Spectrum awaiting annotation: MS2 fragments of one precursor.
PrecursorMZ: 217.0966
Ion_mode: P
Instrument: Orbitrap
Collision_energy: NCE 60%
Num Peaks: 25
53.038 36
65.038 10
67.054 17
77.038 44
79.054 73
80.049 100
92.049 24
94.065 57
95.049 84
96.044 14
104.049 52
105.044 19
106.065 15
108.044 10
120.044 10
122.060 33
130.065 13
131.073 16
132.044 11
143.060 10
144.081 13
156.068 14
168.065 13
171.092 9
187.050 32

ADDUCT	[M+H]+
NEUTRAL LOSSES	CH2O2 (formic acid (or H2O + CO)) to 171.092; C3H6O2 (C3H6O2 (methyl acetate or propionic acid)) to 143.060
FORMULA	C12H12N2O2
RDBE	8
SMILES	Cc1c(C(=O)O)ccc2cnc(C3CC3)n12
